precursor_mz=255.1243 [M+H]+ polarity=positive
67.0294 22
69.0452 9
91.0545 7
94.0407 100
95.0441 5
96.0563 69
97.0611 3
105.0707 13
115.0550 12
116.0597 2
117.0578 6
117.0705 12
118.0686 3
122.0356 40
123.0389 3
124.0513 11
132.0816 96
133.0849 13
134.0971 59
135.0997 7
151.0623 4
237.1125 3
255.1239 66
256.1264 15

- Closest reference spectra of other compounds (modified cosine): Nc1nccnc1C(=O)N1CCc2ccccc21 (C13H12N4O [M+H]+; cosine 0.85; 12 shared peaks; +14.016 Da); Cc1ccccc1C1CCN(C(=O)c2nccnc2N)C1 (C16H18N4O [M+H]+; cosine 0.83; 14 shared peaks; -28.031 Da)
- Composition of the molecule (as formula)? C14H14N4O
- What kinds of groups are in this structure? amide, benzene ring
- Suggested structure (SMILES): Nc1nccnc1C(=O)N1CCc2ccccc2C1
- Library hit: 3-(1,2,3,4-tetrahydroisoquinoline-2-carbonyl)pyrazin-2-amine
- Which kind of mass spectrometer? Bruker timsTOF Pro 2
- Collision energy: stepped 20/40/60 eV
- CCS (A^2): 163.2
